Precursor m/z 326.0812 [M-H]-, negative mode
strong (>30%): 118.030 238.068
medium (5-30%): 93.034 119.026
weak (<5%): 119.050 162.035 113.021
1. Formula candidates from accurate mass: C16H13F4NO2 (+0.7 ppm), C9H10F5N7O (+5.4 ppm), C10H15F6NO4 (-6.3 ppm), C9H16F2N5O4P (-7.1 ppm), C12H20Cl2FN3O2 (-9.7 ppm); 67 CHNOPSFCl formulas within 10 ppm
2. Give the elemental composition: C16H13F4NO2
3. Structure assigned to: 2-(difluoromethoxy)-N-[(1R)-1-(2,4-difluorophenyl)ethyl]benzamide
4. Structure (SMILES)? CC(NC(=O)c1ccccc1OC(F)F)c1ccc(F)cc1F
5. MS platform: Bruker timsTOF Pro 2
6. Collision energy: 40 eV
7. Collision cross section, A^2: 176.8
